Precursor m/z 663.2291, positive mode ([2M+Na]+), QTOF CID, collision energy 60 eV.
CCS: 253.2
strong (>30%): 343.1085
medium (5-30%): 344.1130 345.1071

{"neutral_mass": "320.1195", "formula": "C16H20N2O3S", "fragments": "343.1085 C16H20N2NaO3S+"}
